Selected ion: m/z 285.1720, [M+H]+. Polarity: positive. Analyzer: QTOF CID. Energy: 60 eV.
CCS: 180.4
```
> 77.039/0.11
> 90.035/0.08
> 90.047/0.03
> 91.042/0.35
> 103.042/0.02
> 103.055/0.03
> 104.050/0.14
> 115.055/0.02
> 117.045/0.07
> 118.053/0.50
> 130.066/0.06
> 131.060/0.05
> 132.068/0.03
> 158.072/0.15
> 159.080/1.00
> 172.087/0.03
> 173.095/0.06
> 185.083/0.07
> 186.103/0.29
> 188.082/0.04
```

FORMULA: C16H20N4O
PRECURSOR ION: C16H21N4O+
FRAGMENTS: 185.083 C10H9N4+, 173.095 C12H13O+, 159.080 C11H11O+, 158.072 C9H8N3+, 104.050 C7H6N+, 91.042 C6H5N+, 90.035 C6H4N+, 77.039 C6H5+
RDBE: 9
GROUPS: amide; benzene ring
SMILES: Cc1nnc(-c2ccc(C(=O)NC3(C(C)C)CC3)cc2)[nH]1
